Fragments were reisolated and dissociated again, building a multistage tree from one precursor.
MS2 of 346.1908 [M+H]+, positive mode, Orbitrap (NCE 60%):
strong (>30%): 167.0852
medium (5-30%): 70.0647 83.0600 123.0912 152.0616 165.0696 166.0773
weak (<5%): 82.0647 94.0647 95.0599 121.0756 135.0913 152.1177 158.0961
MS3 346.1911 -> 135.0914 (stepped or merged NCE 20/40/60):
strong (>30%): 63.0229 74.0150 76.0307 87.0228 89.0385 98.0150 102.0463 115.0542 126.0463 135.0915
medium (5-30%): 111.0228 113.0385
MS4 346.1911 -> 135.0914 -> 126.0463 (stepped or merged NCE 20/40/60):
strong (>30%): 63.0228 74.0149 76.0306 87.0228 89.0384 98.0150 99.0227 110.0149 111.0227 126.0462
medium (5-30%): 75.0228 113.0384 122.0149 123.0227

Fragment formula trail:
C22H24N3O+ -(C14H13NO)-> C8H11N2+
Question: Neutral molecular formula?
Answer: C22H23N3O
Question: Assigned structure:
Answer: c1(C(C(=O)N2CC(Cn3ccnc3C)C2)c2ccccc2)ccccc1
